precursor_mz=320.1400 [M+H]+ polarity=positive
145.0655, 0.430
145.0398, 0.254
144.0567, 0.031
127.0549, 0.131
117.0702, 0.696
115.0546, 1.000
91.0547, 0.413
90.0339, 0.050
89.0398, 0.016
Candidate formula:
C19H17N3O2
The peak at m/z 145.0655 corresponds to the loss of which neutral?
C9H9N3O
Q: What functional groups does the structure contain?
amide, benzene ring, furan, pyrazole
Molecular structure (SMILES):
CC(c1cc2ccccc2o1)N(C)C(=O)c1n[nH]c2ccccc12
MS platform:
Bruker timsTOF Pro 2
Which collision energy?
60 eV
CCS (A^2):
254.1
